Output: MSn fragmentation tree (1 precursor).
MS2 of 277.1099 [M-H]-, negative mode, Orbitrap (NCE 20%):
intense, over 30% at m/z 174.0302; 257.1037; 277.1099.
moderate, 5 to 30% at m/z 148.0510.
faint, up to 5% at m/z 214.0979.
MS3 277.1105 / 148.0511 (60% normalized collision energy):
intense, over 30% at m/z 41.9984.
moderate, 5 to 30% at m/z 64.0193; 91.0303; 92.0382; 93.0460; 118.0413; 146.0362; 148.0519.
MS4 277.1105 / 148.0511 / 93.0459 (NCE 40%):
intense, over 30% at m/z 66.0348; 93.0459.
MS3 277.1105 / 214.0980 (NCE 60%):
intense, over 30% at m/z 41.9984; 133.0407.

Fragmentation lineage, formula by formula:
C13H14FN4O2-, minus C6H8FNO gives C7H6N3O-, minus C2HNO gives C5H5N2-
C13H14FN4O2-, minus CH2FNO gives C12H12N3O-
What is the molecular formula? C13H15FN4O2. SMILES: O=C1NCc2cc(NC(=O)N3CCCC(F)C3)cnc21.
